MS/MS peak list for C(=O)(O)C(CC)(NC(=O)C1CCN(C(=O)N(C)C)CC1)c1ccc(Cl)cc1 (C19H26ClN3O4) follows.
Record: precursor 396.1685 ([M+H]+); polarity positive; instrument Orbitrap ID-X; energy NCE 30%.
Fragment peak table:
168.057:999 C9H11ClN+, 183.113:216 C9H15N2O2+, 112.075:180 C6H10NO+, 72.044:62 C3H6NO+, 155.117:53 C8H15N2O+, 156.065:38 C7H10NO3+, 323.115:31 C16H20ClN2O3+, 128.070:26 C6H10NO2+, 141.010:21 C7H6ClO+, 110.060:20 C6H8NO+
